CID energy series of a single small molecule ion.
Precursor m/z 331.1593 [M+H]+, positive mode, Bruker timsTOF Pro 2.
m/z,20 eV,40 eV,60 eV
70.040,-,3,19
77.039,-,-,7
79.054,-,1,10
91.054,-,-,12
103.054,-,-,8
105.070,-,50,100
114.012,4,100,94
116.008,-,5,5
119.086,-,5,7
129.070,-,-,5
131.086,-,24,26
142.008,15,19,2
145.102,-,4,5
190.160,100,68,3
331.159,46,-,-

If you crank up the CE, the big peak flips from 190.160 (C13H20N+) to 105.070 (C8H9+).
1. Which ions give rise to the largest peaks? 190.160 C13H20N+; 142.008 C4H4N3OS+; 131.086 C10H11+; 114.012 C3H4N3S+; 105.070 C8H9+; 91.054 C7H7+; 79.054 C6H7+; 70.040 C2H4N3+
2. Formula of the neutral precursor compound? C17H22N4OS
3. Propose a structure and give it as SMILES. Cc1ccc(CC2CCCN(C(=O)CSc3nnc[nH]3)C2)cc1
